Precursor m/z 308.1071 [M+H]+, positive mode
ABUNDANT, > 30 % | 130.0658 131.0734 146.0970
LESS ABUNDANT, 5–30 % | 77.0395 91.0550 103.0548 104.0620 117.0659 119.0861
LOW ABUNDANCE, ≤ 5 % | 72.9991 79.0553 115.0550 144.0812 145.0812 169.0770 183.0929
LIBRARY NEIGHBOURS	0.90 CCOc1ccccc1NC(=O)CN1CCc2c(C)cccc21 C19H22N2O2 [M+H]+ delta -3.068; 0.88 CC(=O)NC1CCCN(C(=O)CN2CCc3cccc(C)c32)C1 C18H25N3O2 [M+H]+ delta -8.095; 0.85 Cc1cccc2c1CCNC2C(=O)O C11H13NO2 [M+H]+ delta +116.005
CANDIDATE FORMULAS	C14H17N3O3S (+2.5 ppm), C17H13F4N (+4.6 ppm), C12H14FN7S (-5.6 ppm), C8H18N7O2PS (+5.8 ppm), C7H20ClFN5O3P (+7.1 ppm); 45 CHNOPSFCl formulas within 10 ppm
FORMULA	C14H17N3O3S
SMILES	Cc1cc2c(cc1C)N(S(=O)(=O)c1c(N)noc1C)CC2
INSTRUMENT	Bruker timsTOF Pro 2
COLLISION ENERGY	60 eV
CCS	168.6
